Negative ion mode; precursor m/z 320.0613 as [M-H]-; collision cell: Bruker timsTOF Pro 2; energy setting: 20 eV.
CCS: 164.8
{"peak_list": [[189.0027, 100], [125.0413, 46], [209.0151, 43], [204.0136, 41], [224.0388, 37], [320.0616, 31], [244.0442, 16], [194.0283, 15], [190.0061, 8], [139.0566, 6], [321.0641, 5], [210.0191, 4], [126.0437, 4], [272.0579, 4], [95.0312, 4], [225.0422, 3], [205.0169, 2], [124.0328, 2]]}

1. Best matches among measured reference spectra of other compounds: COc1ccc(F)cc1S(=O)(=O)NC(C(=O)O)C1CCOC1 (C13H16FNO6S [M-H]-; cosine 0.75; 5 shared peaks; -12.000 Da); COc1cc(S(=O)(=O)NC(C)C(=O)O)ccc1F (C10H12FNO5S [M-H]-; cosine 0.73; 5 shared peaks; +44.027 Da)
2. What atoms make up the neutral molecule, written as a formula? C12H16FNO6S
3. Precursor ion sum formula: C12H15FNO6S-
4. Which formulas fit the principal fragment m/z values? 209.0151 C9H7NO3S-, 189.0027 C7H6FO3S-, 125.0413 C7H6FO-
5. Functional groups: carboxylic acid, methoxy, sulfonamide, benzene ring, aryl fluoride
6. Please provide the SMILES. COCC(C)(NS(=O)(=O)c1cccc(OC)c1F)C(=O)O
